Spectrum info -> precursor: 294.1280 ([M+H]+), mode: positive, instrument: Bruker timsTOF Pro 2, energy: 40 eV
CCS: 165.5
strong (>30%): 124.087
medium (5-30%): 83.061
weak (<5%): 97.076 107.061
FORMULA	C14H19N3O2S
SMILES	Cc1ccc(C)c(S(=O)(=O)Nc2c(C)c(C)nn2C)c1
NAME	2,5-dimethyl-N-(1,3,4-trimethyl-1H-pyrazol-5-yl)benzene-1-sulfonamide
